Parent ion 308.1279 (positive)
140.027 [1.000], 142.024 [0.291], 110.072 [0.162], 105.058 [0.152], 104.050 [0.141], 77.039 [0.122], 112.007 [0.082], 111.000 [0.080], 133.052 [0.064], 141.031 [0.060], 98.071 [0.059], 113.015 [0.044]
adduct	[M+H]+
formula	C14H18ClN5O
precursor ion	C14H19ClN5O+
diagnostic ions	77.039 = phenyl
smiles	c1cc(NC(=O)CN(C)Cc2nnc(C)n2C)ccc1Cl
instrument	Bruker timsTOF Pro 2
collision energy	60 eV
ccs	178.6
